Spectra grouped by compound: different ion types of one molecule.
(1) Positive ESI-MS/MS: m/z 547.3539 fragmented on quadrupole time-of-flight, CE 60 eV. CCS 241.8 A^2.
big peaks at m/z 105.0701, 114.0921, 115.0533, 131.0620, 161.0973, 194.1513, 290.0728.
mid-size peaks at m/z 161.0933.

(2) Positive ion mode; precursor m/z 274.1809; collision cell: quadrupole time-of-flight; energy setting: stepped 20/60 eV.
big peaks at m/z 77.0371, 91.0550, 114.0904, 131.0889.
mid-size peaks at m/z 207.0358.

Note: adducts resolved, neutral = 273.1733 from 547.3539 as [2M+H]+; 273.1736 from 274.1809 as [M+H]+.
Q: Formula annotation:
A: C17H23NO2
Q: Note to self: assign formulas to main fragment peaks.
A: from the [M+H]+ precursor, 114.0904 C6H12NO+, 91.0550 C7H7+, 77.0371 C6H5+
Q: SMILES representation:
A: CC1(C)CC1C(=O)NC1(c2ccccc2)CCOCC1
